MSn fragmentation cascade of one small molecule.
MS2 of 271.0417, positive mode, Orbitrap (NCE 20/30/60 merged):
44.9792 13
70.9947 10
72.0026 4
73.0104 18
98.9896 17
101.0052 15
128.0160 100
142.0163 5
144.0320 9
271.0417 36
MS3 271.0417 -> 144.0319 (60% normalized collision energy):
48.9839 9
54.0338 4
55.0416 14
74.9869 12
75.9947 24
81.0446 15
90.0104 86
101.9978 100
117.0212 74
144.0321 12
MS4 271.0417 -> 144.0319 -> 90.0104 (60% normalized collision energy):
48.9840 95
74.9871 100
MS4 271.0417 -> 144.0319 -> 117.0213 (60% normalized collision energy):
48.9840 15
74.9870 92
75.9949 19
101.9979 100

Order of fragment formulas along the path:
C10H12ClN4OS+ -(C5H5NOS)-> C5H7ClN3+ -(C2H2N2)-> C3H5ClN+
C10H12ClN4OS+ -(C5H5NOS)-> C5H7ClN3+ -(CHN)-> C4H6ClN2+
Adduct	[M+H]+
Formula	C10H11ClN4OS
Smiles	COc1nscc1CN(C)c1ncncc1Cl
